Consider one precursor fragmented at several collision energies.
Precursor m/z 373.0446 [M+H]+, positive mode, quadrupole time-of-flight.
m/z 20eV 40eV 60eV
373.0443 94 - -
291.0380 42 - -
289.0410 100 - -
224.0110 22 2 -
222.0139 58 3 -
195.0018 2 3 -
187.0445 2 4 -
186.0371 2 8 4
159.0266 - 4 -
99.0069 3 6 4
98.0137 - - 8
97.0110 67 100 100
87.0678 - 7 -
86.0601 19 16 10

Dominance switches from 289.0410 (C11H14ClN2O3S+) to 97.0110 (C5H5S+) across the collision energy range.
1. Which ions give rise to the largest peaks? 289.0410 C11H14ClN2O3S+; 222.0139 C11H9ClNS+; 97.0110 C5H5S+; 86.0601 C4H8NO+
2. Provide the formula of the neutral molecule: C15H17ClN2O3S2
3. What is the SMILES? O=S(=O)(c1cc(NCc2cccs2)ccc1Cl)N1CCOCC1
4. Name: 4-chloro-3-(morpholine-4-sulfonyl)-N-[(thiophen-2-yl)methyl]aniline
